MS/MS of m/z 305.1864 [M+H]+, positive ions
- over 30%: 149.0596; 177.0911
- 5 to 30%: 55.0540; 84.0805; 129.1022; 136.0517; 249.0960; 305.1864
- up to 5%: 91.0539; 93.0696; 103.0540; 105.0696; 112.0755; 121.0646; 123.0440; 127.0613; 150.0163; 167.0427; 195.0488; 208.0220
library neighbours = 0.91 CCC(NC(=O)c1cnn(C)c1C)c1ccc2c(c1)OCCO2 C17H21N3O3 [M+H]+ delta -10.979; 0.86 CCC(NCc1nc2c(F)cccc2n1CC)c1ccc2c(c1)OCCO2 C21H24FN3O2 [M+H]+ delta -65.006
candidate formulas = C17H24N2O3 (+1.4 ppm), C15H26F2N2S (+2.1 ppm), C15H29O4P (-4.0 ppm), C16H29ClO3 (-4.6 ppm), C11H25N6O2P (+4.8 ppm); 8 CHNOPSFCl formulas within 5 ppm
formula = C17H24N2O3
fragments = 177.0911 C11H13O2+, 149.0596 C9H9O2+, 136.0517 C8H8O2+, 129.1022 C6H13N2O+, 121.0646 C8H9O+, 112.0755 C6H10NO+, 84.0805 C5H10N+, 55.0540 C4H7+
diagnostic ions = 84.0805 = tetrahydropyridinium (piperidine type)
smiles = CCC(NC(=O)C1CCCNC1)c1ccc2c(c1)OCCO2
instrument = Orbitrap ID-X
collision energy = NCE 20/30/60 merged
